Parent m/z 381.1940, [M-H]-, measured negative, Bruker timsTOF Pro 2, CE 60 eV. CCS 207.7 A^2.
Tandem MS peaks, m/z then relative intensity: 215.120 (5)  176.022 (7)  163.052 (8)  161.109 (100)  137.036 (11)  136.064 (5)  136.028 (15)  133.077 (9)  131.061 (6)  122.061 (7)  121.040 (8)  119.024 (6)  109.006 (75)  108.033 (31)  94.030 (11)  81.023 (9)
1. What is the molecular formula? C21H26N4O3
2. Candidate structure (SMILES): CC(NC(=O)c1coc(C2CCC2)n1)C(=O)Nc1cccc(N2CCCC2)c1
